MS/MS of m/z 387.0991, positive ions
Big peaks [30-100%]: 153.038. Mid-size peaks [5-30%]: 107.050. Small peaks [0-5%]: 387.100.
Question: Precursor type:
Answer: [M+H]+
Question: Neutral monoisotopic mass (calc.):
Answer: 386.0912
Question: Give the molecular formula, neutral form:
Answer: C17H17F3N2O3S
Question: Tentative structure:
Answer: O(CC(F)(F)F)c1cccc(C(=O)N(C)Cc2ccc(S(C)=O)cc2)n1
Question: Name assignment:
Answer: N-[(4-methanesulfinylphenyl)methyl]-N-methyl-6-(2,2,2-trifluoroethoxy)pyridine-2-carboxamide
Question: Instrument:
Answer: Bruker timsTOF Pro 2
Question: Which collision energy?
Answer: 20 eV
Question: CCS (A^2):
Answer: 182.4
